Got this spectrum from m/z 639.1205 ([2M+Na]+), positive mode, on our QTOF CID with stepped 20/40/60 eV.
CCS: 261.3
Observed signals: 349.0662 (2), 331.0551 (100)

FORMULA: C14H16N2O2S2
PRECURSOR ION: C28H32N4NaO4S4+
